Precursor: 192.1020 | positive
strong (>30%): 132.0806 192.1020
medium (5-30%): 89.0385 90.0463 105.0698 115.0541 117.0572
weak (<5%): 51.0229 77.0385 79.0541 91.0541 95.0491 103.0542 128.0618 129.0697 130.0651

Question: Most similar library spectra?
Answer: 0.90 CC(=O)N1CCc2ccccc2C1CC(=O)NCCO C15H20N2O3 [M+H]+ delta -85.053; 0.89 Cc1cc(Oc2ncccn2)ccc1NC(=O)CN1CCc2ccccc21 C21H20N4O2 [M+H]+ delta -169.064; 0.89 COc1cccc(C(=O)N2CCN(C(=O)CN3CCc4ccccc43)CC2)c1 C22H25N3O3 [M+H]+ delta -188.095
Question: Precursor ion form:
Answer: [M+H]+
Question: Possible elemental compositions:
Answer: C11H13NO2 (+0.5 ppm), C6H14ClN5 (+5.0 ppm)
Question: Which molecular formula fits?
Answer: C11H13NO2
Question: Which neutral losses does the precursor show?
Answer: C2H4O2 (acetic acid) to 132.0806
Question: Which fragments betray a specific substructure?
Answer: 91.0541 = benzyl/tropylium
Question: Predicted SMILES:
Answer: O=C(O)CC1NCCc2ccccc21
Question: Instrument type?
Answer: Orbitrap ID-X, MSn scans merged into one pseudo-MS2
Question: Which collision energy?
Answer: merged NCE 15/20/30/40/60
